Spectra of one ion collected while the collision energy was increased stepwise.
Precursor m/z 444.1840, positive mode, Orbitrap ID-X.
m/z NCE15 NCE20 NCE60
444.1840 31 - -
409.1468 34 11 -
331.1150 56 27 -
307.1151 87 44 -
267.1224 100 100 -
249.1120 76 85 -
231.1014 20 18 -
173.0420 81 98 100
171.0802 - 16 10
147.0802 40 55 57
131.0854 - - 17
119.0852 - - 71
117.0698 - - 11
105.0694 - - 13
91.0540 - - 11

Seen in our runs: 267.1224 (C14H19O5+) tops the low-energy scan, 173.0420 (C11H9S+) tops the high-energy scan.
1. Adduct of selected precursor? [M+NH4]+
2. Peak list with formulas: 409.1468 C24H25O4S+; 331.1150 C22H19OS+; 307.1151 C20H19OS+; 267.1224 C14H19O5+; 249.1120 C14H17O4+; 231.1014 C14H15O3+; 173.0420 C11H9S+; 171.0802 C12H11O+
3. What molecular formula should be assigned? C24H26O5S
4. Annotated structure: Cc1ccc(C2OC(CO)C(O)C(O)C2O)cc1Cc1ccc(-c2ccccc2)s1
